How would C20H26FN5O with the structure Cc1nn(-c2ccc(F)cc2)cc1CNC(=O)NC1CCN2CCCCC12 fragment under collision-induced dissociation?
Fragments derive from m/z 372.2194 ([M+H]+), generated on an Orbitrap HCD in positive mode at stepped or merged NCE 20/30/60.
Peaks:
m/z=68.0492, I=2
m/z=96.0805, I=15
m/z=117.0696, I=3
m/z=122.0962, I=9
m/z=123.0239, I=3
m/z=124.1118, I=58
m/z=136.0554, I=3
m/z=139.0863, I=2
m/z=141.1384, I=100
m/z=145.0645, I=7
m/z=148.0555, I=14
m/z=167.1178, I=13
m/z=174.0591, I=2
m/z=177.0822, I=8
m/z=189.0823, I=68
m/z=196.1441, I=3
m/z=372.2202, I=20
